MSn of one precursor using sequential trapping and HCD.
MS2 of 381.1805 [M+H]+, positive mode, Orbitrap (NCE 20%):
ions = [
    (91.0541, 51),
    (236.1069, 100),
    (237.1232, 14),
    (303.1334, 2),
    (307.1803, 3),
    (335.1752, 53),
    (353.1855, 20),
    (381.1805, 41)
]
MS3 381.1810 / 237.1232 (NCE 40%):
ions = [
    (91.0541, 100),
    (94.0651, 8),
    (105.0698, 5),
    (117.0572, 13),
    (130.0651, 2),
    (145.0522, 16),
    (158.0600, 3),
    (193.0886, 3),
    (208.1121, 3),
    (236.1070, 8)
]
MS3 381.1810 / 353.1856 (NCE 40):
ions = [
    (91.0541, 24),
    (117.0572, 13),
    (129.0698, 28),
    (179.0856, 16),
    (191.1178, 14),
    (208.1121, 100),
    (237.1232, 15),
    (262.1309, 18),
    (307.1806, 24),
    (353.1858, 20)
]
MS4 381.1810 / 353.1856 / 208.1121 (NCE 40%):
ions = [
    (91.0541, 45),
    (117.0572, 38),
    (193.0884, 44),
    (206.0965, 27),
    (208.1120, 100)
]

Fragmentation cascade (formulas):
C22H25N2O4+, minus CO gives C21H25N2O3+, minus C6H11NO3 gives C15H14N+
FORMULA	C22H24N2O4
SMILES	CC(C)C(NC(=O)Cn1ccc2cc(OCc3ccccc3)ccc21)C(=O)O
